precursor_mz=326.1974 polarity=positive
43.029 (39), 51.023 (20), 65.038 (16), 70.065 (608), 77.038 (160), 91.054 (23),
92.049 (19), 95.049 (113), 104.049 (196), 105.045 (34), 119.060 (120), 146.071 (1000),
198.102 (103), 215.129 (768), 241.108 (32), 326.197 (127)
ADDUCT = [M+H]+
FORMULA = C18H23N5O
GROUPS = urea; benzene ring; pyrrolidine
SMILES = O=C(NC1CCCC1)N1CCCC1c1nc(-c2ccccc2)n[nH]1
INSTRUMENT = Orbitrap ID-X, MSn scans merged into one pseudo-MS2
COLLISION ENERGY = stepped or merged NCE 15/20/30/40/60
